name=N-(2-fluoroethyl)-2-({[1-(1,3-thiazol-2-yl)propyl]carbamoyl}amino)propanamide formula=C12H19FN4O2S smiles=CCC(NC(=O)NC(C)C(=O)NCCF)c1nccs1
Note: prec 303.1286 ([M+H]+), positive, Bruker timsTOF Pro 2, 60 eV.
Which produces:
(86.0068,0.14)|(90.0720,0.02) C4H9FN+|(93.0575,0.04)|(98.0065,0.68) C4H4NS+|(99.0267,0.03)|(126.0378,1.00)
